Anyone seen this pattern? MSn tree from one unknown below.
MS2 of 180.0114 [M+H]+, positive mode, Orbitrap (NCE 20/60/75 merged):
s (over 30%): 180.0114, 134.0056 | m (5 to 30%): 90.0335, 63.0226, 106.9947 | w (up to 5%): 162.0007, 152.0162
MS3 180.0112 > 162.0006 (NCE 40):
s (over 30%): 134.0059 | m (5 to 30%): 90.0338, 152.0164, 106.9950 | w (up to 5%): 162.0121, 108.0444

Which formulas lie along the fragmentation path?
C8H6NO2S+ -(H2O)-> C8H4NOS+
Formula	C8H5NO2S
Smiles	O=C(O)c1csc2cccnc12
